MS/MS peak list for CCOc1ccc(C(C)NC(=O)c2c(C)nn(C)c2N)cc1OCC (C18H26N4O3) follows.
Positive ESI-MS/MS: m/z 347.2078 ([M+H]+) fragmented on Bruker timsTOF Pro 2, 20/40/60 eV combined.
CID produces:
347.2082:25[C18H27N4O3+] 193.1229:100[C12H17O2+] 165.0915:55[C10H13O2+] 155.0932:20[C6H11N4O+] 137.0602:69[C8H9O2+] 119.0495:29[C8H7O+] 109.0649:4[C7H9O+] 91.0545:49[C7H7+]
CCS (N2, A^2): 197.0
